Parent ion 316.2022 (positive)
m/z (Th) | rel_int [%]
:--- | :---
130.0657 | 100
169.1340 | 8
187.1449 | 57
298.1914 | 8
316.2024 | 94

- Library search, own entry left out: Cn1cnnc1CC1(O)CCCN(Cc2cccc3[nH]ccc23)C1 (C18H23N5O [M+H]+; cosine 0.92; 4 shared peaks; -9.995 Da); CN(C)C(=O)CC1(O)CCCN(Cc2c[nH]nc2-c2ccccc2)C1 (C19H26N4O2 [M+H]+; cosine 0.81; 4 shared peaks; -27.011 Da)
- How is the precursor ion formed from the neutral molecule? [M+H]+
- Formula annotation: C18H25N3O2
- Unsaturation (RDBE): 8
- Putative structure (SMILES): c1ccc2[nH]ccc2c1CN1CCCC(O)(CC(=O)N(C)C)C1
- Proper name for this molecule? 2-{3-hydroxy-1-[(1H-indol-4-yl)methyl]piperidin-3-yl}-N,N-dimethylacetamide
- Instrument: Bruker timsTOF Pro 2
- Collision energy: 20 eV
- CCS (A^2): 174.8
